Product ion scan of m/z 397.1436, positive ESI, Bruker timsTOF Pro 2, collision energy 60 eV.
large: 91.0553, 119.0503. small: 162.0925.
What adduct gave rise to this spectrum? [M+H]+. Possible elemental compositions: C21H21ClN4O2 (+2.6 ppm), C11H18F6N6O3 (+4.7 ppm), C16H22Cl2N8 (+4.7 ppm), C19H25FN2O2S2 (+5.5 ppm); 159 CHNOPSFCl formulas within 10 ppm. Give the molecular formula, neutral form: C21H21ClN4O2. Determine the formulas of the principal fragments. 119.0503 C8H7O+; 91.0553 C7H7+. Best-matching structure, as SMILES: Cc1ccc(C(=O)N2CCN(Cc3nnc(-c4ccccc4Cl)o3)CC2)cc1.
